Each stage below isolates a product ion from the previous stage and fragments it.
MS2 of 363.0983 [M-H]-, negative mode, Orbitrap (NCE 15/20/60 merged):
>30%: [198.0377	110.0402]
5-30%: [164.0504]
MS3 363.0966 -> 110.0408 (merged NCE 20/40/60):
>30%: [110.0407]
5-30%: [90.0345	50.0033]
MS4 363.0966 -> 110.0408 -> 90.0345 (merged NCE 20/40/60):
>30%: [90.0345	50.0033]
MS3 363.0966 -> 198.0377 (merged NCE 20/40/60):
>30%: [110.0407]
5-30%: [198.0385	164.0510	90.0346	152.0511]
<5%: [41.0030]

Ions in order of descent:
C18H17F2N2O2S- -(C12H12FNO2S)-> C6H5FN- -(FH)-> C6H4N-
Formula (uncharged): C18H18F2N2O2S
Which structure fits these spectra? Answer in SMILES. O=C(CCSCCC(=O)Nc1cccc(F)c1)Nc1cccc(F)c1
Which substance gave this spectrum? 3-{[3-(3-fluoroanilino)-3-oxopropyl]sulfanyl}-N-(3-fluorophenyl)propanamide
